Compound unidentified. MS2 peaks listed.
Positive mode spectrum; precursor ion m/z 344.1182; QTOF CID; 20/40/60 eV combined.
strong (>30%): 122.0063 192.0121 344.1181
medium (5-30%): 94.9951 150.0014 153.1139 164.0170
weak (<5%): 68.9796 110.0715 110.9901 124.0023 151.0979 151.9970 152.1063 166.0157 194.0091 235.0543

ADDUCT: [M+H]+
PRECURSOR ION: C16H18N5O2S+
FRAGMENTS: 192.0121 C9H6NO2S+, 164.0170 C8H6NOS+, 122.0063 C6H4NS+
FORMULA: C16H17N5O2S
GROUPS: amide; thiophene
SMILES: CCc1nnc2n1CCN(C(=O)c1nc(-c3cccs3)oc1C)C2
NAME: 4-{3-ethyl-5H,6H,7H,8H-[1,2,4]triazolo[4,3-a]pyrazine-7-carbonyl}-5-methyl-2-(thiophen-2-yl)-1,3-oxazole
